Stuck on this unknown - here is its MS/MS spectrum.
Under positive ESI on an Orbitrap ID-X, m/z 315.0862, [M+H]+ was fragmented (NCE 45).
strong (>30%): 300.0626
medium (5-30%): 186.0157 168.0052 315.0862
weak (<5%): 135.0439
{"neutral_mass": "314.0790", "precursor_ion": "C17H15O6+", "fragments": "300.0626 C16H12O6+", "neutral_losses": "CH3 (a methyl radical) to 300.0626", "formula": "C17H14O6", "rdbe": "11", "class": "Phenylpropanoids and polyketides > Flavonoids", "np_class": "Shikimates and Phenylpropanoids > Flavonoids > Flavones", "groups": "phenol, methoxy, benzene ring", "smiles": "COc1ccc(-c2cc(=O)c3c(O)c(OC)c(O)cc3o2)cc1", "name": "Pectolinarigenin"}
